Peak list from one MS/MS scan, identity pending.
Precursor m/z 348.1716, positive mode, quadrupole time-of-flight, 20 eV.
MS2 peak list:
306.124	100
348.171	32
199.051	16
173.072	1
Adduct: [M+H]+
Formula: C21H21N3O2
Smiles: Cc1cccc(C(C)C)c1NC(=O)c1cccc(Oc2cnccn2)c1
